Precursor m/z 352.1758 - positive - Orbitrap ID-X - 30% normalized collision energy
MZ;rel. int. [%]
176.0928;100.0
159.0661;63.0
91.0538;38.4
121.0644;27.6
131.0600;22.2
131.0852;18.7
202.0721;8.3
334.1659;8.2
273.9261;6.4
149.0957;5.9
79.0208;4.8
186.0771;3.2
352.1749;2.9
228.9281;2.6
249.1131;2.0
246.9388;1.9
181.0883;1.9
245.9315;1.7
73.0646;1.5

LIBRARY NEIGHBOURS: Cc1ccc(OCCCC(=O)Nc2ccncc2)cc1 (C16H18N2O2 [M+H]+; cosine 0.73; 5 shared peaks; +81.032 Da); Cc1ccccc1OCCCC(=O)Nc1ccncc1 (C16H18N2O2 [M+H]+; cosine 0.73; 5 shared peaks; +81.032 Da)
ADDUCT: [M+H]+
NEUTRAL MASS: 351.1695
FORMULA: C19H21N5O2
FRAGMENTS: 334.1659 C19H20N5O+; 202.0721 C9H8N5O+; 186.0771 C9H8N5+; 176.0928 C8H10N5+; 159.0661 C8H7N4+; 149.0957 C10H13O+; 131.0852 C10H11+; 91.0538 C7H7+
NEUTRAL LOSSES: H2O (water) to 334.1659
RDBE: 12
SMILES: CC(O)(CCc1ccccc1)C(=O)NCc1nc(-c2ccccn2)n[nH]1
